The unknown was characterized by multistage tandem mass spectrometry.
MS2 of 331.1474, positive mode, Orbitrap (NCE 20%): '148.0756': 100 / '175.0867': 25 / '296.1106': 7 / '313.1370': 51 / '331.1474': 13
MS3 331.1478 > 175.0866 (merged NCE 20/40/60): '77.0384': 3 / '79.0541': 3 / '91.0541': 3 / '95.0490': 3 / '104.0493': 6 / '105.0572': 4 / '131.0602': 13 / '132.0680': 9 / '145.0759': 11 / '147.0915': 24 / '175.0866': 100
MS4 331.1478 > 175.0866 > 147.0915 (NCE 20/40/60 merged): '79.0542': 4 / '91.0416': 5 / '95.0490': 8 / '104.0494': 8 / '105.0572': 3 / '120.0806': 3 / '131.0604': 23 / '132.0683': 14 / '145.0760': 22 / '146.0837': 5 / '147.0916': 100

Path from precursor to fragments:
C18H23N2O2S+ -(C8H12OS)-> C10H11N2O+ -(CO)-> C9H11N2+
Adduct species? [M+H]+. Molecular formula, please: C18H22N2O2S. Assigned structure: CN(C)c1cccc(C(=O)NCC2(O)CCCc3sccc32)c1.
